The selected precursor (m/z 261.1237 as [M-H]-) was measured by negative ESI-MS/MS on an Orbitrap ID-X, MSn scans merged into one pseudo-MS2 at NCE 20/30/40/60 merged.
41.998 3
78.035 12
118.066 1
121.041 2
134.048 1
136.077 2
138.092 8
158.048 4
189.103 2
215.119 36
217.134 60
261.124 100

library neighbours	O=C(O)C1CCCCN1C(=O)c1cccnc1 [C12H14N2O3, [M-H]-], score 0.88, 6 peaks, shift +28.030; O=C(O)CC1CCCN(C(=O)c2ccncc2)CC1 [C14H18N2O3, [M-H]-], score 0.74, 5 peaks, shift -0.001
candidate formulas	C9H18F4N2O2 (+2.0 ppm), C14H18N2O3 (-2.9 ppm), C7H15FN8O2 (+3.0 ppm), C14H21ClF2 (+3.8 ppm); 7 CHNOPSFCl formulas within 5 ppm
formula	C14H18N2O3
neutral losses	CO2 (carbon dioxide) to 217.134; CH2O2 (formic acid (or H2O + CO)) to 215.119
diagnostic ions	41.998 = cyanate
rdbe	7
smiles	C1CCN(C(=O)c2cccnc2)CC1CCC(=O)O
